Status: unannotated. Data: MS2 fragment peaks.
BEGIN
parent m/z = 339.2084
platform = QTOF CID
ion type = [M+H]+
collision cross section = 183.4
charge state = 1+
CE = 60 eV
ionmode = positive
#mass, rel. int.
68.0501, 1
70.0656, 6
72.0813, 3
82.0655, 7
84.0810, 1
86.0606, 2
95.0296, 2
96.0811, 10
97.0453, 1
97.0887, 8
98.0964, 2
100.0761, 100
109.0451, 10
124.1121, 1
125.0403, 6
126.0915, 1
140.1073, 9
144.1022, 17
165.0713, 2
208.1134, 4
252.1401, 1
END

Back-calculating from [M+H]+, 339.2084 - 1.0073 yields a neutral mass of 338.2011 Da.
For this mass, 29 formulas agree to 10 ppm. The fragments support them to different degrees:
C18H27FN2O3 +1.6 ppm, 100%
C11H24F2N8O2 +6.2 ppm, 90%
C13H30N4O4S +6.9 ppm, 89%
C14H23FN8O +9.6 ppm, 91%
Taking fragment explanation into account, C18H27FN2O3 ranks highest (+1.6 ppm; RDBE 6).
Product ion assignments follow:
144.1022 C7H14NO2+, loss of C11H14FNO
140.1073 C8H14NO+, loss of C10H14FNO2
109.0451 C7H6F+, loss of C11H22N2O3; fluorobenzyl
100.0761 C5H10NO+, loss of C13H18FNO2; methylene-morpholinium
96.0811 C6H10N+, loss of C12H18FNO3
Structural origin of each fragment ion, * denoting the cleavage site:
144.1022 *CC(O)CN1CCOCC1
140.1073 *CC(O)CN1CCC(*)CC1
100.0761 *CN1CCOCC1
96.0811 *CN1CCC(*)CC1
Annotation: OC(CN1CCOCC1)CN1CCC(Oc2ccc(F)cc2)CC1, C18H27FN2O3
